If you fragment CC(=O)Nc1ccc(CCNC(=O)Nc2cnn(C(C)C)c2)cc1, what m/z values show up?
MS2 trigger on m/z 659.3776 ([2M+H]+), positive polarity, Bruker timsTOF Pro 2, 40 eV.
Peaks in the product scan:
84.056 4 C3H6N3+
126.103 79 C6H12N3+
179.117 4 C10H15N2O+
205.097 6 C11H13N2O2+
288.185 10
330.193 100 C17H24N5O2+
